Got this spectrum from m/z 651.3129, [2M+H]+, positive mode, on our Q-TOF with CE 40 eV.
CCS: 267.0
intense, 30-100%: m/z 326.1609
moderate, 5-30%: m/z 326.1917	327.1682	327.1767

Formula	C17H19N5O2
